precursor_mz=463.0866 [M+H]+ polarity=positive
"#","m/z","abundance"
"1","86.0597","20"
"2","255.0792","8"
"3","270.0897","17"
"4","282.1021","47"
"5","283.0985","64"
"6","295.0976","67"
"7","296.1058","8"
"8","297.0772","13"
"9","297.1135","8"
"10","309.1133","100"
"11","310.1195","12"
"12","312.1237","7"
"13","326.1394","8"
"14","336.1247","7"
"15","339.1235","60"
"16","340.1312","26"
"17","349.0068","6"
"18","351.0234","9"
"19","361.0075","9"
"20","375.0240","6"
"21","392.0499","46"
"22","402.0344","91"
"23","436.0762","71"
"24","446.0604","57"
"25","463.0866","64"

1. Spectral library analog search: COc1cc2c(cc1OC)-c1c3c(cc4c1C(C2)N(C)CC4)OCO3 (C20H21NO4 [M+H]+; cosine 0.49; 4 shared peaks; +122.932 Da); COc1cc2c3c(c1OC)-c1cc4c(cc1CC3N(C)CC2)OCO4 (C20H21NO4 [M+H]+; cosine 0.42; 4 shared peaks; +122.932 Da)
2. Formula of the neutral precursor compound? C22H19BrN6O
3. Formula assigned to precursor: C22H20BrN6O+
4. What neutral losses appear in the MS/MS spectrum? H3N (ammonia) to 446.0604
5. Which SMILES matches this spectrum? Nc1ncnc2nc(-c3ccc(N4CCOCC4)nc3)cc(-c3cccc(Br)c3)c12
6. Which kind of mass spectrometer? Orbitrap ID-X
7. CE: NCE 60%
